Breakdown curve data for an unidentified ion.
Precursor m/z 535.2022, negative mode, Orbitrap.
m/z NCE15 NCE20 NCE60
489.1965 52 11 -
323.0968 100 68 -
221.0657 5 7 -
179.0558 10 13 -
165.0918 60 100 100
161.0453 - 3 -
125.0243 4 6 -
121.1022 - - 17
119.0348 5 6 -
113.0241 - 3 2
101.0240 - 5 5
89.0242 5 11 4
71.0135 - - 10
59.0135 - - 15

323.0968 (C12H19O10-) is most intense at low collision energy but is overtaken by 165.0918 (C10H13O2-) at high collision energy.
1. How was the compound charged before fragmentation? [M+HCOO]-
2. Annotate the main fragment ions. 489.1965 C22H33O12-; 323.0968 C12H19O10-; 179.0558 C6H11O6-; 165.0918 C10H13O2-; 121.1022 C9H13-; 89.0242 C3H5O3-; 71.0135 C3H3O2-; 59.0135 C2H3O2-
3. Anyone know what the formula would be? C22H34O12
4. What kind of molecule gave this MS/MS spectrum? Organic oxygen compounds > Organooxygen compounds > Carbohydrates and carbohydrate conjugates
5. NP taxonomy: Terpenoids > Monoterpenoids
6. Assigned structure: CC1=C(C(=O)OC2OC(COC3OC(CO)C(O)C(O)C3O)C(O)C(O)C2O)C(C)(C)CC=C1
7. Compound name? jasminoside R
